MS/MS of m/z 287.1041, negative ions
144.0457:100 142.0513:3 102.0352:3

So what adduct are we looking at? [M-H]-
Which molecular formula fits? C15H16N2O4
Assigned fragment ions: 144.0457 C9H6NO-
Connectivity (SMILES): CC(C)C(NC(=O)c1cc(-c2ccccc2)on1)C(=O)O
Instrument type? Bruker timsTOF Pro 2
CE: 20 eV
CCS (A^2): 176.7
